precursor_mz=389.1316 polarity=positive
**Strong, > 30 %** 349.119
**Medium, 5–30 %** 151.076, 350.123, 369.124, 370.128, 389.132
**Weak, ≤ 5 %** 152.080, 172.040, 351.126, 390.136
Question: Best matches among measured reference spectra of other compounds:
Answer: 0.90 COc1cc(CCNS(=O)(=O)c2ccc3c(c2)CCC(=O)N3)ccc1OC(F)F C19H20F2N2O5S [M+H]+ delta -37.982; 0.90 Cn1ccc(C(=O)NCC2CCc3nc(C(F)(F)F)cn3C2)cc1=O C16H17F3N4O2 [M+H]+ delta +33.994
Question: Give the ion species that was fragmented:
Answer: [M+H]+
Question: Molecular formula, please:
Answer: C20H18F2N2O4
Question: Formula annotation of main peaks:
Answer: 369.124 C20H18FN2O4+, 349.119 C20H17N2O4+
Question: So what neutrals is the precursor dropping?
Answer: FH (hydrogen fluoride) to 369.124
Question: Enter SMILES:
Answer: COc1ccc(CCNC(=O)c2c[nH]c(=O)c3ccccc23)cc1OC(F)F
Question: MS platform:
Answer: Bruker timsTOF Pro 2
Question: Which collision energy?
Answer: 20 eV
Question: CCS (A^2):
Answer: 185.1
